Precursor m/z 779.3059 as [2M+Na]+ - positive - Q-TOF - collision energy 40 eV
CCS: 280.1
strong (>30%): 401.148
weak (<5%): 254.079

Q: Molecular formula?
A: C22H22N2O4
Q: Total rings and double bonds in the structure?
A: 13
Q: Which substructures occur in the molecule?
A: carboxylic acid; amide; benzene ring
Q: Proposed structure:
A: CC(=O)N1C=Cc2ccccc2C1CC(=O)NC(Cc1ccccc1)C(=O)O
Q: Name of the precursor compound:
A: 2-[2-(2-acetyl-1,2-dihydroisoquinolin-1-yl)acetamido]-3-phenylpropanoic acid
